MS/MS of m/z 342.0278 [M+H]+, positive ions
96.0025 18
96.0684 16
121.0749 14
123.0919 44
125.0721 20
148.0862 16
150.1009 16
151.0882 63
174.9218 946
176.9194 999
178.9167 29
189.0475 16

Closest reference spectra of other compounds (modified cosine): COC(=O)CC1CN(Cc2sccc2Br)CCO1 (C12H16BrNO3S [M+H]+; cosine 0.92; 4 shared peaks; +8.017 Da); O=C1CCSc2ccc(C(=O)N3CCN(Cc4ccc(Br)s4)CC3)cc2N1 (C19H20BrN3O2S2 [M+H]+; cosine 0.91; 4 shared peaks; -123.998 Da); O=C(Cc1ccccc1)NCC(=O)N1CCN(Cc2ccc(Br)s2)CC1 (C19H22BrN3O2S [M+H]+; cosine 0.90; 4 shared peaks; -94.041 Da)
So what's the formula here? C13H16BrN3OS
Formula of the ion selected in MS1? C13H17BrN3OS+
Annotated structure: Cn1ccnc1C1OCCC1NCc1sccc1Br
Instrument: Bruker timsTOF Pro 2
Which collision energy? 40 eV
CCS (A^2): 161.6
